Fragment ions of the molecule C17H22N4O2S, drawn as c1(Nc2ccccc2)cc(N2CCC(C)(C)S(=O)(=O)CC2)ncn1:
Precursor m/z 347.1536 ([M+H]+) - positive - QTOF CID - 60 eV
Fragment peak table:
{"peak_mz": [77.040, 142.066, 143.061, 169.077, 171.086, 185.083, 186.101, 198.103, 199.099, 213.114, 225.114, 281.177], "rel": [88, 79, 678, 283, 291, 65, 65, 84, 999, 159, 103, 85], "ion": ["C6H5+", "", "C9H7N2+", "", "", "C10H9N4+", "", "C12H12N3+", "C11H11N4+", "C12H13N4+", "C13H13N4+", "C17H21N4+"]}
Collision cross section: 184.1
